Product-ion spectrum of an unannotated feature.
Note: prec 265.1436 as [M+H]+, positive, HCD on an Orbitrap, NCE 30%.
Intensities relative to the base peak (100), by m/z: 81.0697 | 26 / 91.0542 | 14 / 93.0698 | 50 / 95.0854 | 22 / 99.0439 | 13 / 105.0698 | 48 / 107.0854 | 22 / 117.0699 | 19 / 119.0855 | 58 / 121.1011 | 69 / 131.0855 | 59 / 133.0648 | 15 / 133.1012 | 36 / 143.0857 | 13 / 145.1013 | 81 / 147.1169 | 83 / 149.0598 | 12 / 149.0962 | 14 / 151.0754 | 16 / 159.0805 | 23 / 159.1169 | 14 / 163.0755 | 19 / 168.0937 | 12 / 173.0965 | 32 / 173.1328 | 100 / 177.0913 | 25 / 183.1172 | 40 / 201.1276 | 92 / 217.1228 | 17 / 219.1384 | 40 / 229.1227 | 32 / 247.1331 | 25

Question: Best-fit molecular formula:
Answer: C15H20O4
Question: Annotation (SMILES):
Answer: C=C1C(=O)OCC1CC=C(C)CC1CC(C)C(=O)O1
Question: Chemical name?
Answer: (4R)-3-methylidene-4-[(E)-3-methyl-4-(4-methyl-5-oxooxolan-2-yl)but-2-enyl]oxolan-2-one
